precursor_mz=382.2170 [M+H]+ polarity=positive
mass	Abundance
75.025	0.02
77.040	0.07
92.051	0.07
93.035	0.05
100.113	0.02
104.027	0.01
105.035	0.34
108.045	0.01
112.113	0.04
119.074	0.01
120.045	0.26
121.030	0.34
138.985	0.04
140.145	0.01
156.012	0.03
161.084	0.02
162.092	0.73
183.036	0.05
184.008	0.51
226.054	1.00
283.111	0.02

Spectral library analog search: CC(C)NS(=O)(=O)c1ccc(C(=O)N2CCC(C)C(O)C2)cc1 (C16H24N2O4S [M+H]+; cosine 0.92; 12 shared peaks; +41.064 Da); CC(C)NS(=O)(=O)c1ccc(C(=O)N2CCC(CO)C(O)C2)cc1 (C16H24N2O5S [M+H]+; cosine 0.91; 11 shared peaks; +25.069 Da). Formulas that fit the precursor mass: C17H25F2N7O (+2.3 ppm), C19H31N3O3S (+2.9 ppm), C13H32N7O2PS (+5.6 ppm), C16H27N7O4 (-7.2 ppm), C16H33Cl2N5O (+9.2 ppm); 45 CHNOPSFCl formulas within 10 ppm. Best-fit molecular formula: C19H31N3O3S. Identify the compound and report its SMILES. CC1CCN(CCCNC(=O)c2ccc(S(=O)(=O)NC(C)C)cc2)CC1. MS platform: Bruker timsTOF Pro 2. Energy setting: 60 eV. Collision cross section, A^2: 202.8.
